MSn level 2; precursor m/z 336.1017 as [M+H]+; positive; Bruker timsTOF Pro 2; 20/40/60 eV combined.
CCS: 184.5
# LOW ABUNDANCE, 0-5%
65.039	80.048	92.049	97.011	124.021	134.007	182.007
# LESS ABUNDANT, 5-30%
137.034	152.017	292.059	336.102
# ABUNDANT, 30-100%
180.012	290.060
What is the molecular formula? C15H17N3O4S. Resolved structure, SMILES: CCOC(=O)c1c(NC(=O)c2ccc(=O)n(C)n2)sc(C)c1C. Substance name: ethyl 4,5-dimethyl-2-(1-methyl-6-oxo-1,6-dihydropyridazine-3-amido)thiophene-3-carboxylate.
